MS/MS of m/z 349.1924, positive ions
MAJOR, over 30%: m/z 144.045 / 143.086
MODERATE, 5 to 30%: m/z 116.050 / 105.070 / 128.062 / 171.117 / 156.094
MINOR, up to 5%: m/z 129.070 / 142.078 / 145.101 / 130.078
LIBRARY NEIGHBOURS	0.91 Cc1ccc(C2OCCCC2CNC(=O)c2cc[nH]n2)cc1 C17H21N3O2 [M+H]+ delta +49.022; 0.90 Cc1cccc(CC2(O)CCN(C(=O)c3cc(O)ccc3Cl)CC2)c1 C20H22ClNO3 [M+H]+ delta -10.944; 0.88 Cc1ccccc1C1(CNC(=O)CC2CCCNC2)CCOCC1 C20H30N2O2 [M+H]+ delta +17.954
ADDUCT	[M+H]+
NEUTRAL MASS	348.1838
FORMULA	C22H24N2O2
PRECURSOR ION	C22H25N2O2+
FRAGMENTS	144.045 C9H6NO+, 143.086 C11H11+, 116.050 C8H6N+
RDBE	12
SMILES	C1COC(c2ccc(C)cc2)C(CNC(=O)c2ccc(CC#N)cc2)C1
INSTRUMENT	Bruker timsTOF Pro 2
COLLISION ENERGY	40 eV
